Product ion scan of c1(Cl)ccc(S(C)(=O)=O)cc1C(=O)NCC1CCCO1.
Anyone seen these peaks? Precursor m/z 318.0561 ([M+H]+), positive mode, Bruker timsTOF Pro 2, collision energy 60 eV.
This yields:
75.023  109; 77.039  280; 97.011  124; 107.013  220; 109.992  714; 137.987  1000; 141.010  119; 142.990  110; 216.972  370
CCS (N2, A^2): 172.6
